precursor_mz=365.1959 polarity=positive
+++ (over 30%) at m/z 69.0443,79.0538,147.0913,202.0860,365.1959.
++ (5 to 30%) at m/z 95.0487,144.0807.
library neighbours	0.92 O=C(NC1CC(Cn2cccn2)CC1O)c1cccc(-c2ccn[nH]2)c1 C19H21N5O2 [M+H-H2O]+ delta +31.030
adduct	[M+H-H2O]+
formula	C21H26N4O3
rdbe	11
smiles	COCCn1ccc2c(C(=O)NC3CC(Cn4cccn4)CC3O)cccc21
instrument	Orbitrap ID-X
collision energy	stepped or merged NCE 20/30/60
